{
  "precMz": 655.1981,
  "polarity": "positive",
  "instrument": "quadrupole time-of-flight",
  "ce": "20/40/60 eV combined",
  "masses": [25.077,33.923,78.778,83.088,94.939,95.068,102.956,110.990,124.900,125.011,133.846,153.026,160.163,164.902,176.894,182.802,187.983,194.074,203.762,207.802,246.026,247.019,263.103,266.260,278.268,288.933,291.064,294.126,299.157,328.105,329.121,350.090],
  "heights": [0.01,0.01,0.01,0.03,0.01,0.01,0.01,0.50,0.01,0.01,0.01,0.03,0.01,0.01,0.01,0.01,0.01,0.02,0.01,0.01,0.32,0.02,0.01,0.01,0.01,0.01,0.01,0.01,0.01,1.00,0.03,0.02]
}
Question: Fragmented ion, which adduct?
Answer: [2M+H]+
Question: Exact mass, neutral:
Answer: 327.0963
Question: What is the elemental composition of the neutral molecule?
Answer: C15H21NO3S2
Question: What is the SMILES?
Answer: O=C(c1ccsc1)N(C1CCCCC1)C1CCS(=O)(=O)C1
